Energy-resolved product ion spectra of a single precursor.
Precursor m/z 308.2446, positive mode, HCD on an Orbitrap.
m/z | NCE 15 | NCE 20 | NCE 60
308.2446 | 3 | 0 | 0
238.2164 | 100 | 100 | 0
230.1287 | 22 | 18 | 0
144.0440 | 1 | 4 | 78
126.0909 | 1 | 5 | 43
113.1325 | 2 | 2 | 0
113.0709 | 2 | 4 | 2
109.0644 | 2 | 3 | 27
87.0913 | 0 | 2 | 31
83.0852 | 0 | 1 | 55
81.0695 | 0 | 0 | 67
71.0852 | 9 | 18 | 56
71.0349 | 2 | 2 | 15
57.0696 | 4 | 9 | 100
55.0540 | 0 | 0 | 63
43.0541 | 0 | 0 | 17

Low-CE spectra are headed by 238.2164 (C15H28NO+); high-CE spectra are headed by 57.0696 (C4H9+).
Question: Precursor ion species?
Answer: [M+H]+
Question: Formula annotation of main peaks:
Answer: 238.2164 C15H28NO+; 126.0909 C7H12NO+; 109.0644 C7H9O+; 83.0852 C6H11+; 81.0695 C6H9+; 71.0852 C5H11+; 71.0349 CH3N4+; 57.0696 C4H9+
Question: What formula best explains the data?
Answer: C16H29N5O
Question: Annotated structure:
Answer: C1CCC(C(=O)NC(C)CCCC(C)C)(n2cnnn2)CC1
